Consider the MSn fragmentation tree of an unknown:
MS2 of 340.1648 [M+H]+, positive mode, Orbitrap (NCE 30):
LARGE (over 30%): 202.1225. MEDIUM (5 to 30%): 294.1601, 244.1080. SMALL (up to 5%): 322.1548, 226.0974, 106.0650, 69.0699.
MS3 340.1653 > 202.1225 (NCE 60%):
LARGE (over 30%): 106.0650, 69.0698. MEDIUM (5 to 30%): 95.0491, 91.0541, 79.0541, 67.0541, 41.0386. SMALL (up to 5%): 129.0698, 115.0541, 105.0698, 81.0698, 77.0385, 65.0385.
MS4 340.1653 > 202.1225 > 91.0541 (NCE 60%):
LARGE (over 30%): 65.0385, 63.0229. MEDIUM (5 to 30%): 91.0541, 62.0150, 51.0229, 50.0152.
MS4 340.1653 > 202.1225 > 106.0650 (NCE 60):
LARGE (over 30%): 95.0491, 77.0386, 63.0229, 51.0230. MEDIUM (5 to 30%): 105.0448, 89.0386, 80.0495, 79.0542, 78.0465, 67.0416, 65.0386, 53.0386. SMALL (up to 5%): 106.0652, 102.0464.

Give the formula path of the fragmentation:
C19H22N3O3+ -(C6H6N2O2)-> C13H16NO+ -(C6H9NO)-> C7H7+
C19H22N3O3+ -(C6H6N2O2)-> C13H16NO+ -(C6H8O)-> C7H8N+
- Composition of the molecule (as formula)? C19H21N3O3
- Assigned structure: C1CCC(C(=O)Nc2cccc(CNc3cccc(C(=O)O)n3)c2)C1
